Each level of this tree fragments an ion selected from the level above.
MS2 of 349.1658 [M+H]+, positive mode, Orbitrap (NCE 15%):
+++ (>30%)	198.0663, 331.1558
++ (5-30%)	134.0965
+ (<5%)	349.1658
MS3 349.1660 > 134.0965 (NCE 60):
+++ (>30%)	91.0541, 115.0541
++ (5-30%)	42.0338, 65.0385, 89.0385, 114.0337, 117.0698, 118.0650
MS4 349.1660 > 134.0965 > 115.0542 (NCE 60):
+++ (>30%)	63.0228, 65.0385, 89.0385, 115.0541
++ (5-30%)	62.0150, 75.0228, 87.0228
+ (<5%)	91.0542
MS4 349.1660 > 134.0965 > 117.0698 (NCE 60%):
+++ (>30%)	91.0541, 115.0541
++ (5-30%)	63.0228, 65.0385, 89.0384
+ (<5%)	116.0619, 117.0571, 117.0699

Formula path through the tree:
C20H21N4O2+ -(C11H9N3O2)-> C9H12N+ -(H5N)-> C9H7+
C20H21N4O2+ -(C11H9N3O2)-> C9H12N+ -(H3N)-> C9H9+
Which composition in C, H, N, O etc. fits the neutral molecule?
C20H20N4O2
What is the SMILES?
CC(NC(=O)c1ccc(Nc2ncccn2)cc1)C(O)c1ccccc1
